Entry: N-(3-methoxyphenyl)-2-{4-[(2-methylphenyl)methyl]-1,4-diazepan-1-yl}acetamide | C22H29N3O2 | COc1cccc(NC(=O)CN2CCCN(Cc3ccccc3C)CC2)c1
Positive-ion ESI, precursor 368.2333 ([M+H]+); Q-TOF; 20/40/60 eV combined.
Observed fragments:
77.0385 [8] (C6H5+)
79.0543 [8] (C6H7+)
84.0805 [2] (C5H10N+)
98.0842 [2] (C5H10N2+)
103.0543 [6] (C8H7+)
105.0701 [96] (C8H9+)
111.0920 [7] (C6H11N2+)
113.1076 [10] (C6H13N2+)
136.0760 [4] (C8H10NO+)
217.1702 [9] (C14H21N2+)
368.2336 [100] (C22H30N3O2+)
Ion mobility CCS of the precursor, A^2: 189.7
